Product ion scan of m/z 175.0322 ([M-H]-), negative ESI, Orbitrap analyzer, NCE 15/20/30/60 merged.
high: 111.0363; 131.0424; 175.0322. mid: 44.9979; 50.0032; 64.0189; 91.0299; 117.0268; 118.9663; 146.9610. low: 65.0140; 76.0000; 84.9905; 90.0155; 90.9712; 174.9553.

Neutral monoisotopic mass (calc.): 176.0397. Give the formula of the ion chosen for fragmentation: C6H5F2N2O2-. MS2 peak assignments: 131.0424 C5H5F2N2-, 111.0363 C5H4FN2-, 64.0189 C4H2N-. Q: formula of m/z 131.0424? C5H5F2N2-. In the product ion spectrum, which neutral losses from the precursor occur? CO2 (carbon dioxide) to 131.0424. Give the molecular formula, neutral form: C6H6F2N2O2. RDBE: 4. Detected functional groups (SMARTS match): carboxylic acid; pyrazole. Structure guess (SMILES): O=C(O)Cn1ccc(C(F)F)n1.
